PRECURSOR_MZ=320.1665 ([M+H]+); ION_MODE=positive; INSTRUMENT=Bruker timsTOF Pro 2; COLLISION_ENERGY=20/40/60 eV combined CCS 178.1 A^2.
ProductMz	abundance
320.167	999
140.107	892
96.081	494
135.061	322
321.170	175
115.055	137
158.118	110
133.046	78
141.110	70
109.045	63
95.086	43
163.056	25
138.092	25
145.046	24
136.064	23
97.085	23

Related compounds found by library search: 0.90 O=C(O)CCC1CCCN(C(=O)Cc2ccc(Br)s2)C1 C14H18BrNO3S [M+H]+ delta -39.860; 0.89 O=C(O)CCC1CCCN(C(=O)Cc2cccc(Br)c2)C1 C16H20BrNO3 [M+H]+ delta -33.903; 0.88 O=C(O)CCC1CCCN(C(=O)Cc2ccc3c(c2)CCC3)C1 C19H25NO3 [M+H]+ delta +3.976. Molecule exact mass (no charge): 319.1584. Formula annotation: C18H22FNO3. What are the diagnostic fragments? 109.045 = fluorobenzyl. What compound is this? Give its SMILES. O=C(O)CCC1CCCN(C(=O)CC=Cc2ccc(F)cc2)C1.
